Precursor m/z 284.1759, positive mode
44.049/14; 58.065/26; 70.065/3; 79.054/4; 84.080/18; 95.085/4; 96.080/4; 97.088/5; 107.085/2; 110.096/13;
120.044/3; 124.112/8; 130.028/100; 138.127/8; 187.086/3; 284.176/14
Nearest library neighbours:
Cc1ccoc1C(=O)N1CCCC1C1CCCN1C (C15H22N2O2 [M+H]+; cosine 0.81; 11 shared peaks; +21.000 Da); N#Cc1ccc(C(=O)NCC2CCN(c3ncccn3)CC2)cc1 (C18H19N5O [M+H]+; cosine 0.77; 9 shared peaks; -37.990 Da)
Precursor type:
[M+H]+
Monoisotopic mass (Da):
283.1685
Formula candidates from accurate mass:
C17H21N3O (+0.6 ppm), C7H19F2N9O (+2.0 ppm), C9H25N5O3S (+2.9 ppm), C14H22FN3O2 (-3.5 ppm); 5 CHNOPSFCl formulas within 5 ppm
Assigned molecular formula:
C17H21N3O
Product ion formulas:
130.028 C8H4NO+, 110.096 C7H12N+, 84.080 C5H10N+, 58.065 C3H8N+, 44.049 C2H6N+
Which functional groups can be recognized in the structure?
amide, tertiary amine, nitrile, benzene ring, piperidine
2D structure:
CN1CCCC2CN(C(=O)c3cccc(C#N)c3)CCC21
Instrument:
Orbitrap ID-X
Which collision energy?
NCE 45
